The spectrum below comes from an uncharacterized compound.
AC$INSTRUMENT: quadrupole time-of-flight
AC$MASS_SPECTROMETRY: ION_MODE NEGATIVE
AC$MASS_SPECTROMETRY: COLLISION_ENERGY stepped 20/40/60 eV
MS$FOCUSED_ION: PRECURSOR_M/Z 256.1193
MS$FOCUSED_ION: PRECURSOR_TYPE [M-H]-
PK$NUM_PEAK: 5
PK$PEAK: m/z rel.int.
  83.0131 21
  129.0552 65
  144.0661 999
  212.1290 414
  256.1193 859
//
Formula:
C12H19NO5
Name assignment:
2-{4-[2-(cyclopropylmethoxy)acetyl]morpholin-3-yl}acetic acid
Identify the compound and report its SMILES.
C1COCC(CC(=O)O)N1C(=O)COCC1CC1
